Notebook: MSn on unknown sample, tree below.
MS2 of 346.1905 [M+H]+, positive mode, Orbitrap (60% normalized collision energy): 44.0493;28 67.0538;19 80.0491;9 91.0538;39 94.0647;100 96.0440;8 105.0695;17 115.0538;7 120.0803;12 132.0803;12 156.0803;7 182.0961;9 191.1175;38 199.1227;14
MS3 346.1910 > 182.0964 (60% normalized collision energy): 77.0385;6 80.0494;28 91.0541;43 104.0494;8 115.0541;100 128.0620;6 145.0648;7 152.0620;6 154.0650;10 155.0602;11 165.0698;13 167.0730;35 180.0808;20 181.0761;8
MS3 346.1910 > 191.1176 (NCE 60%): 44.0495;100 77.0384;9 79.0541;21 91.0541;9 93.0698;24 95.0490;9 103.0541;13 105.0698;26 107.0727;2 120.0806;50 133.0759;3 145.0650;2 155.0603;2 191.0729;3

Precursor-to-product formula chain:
C22H24N3O+ -(C9H12N2O)-> C13H12N+
C22H24N3O+ -(C11H9N)-> C11H15N2O+
Elemental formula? C22H23N3O
Structure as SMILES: Cc1ccc(NC(=O)N2CCn3cccc3C2c2ccccc2)cc1C
